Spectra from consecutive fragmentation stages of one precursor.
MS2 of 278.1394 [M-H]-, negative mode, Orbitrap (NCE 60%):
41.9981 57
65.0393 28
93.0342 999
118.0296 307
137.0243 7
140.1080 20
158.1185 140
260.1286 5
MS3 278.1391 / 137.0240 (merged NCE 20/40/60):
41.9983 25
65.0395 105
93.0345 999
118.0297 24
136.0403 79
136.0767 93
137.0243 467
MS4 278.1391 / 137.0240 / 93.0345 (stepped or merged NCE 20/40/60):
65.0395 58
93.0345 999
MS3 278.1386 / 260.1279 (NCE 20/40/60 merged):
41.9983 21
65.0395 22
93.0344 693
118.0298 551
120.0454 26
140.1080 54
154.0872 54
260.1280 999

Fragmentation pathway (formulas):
C15H20NO4-, minus H2O gives C15H18NO3-
Q: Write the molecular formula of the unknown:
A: C15H21NO4
Q: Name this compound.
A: Salcaprozic acid
Q: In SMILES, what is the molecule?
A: O=C(O)CCCCCCCNC(=O)c1ccccc1O
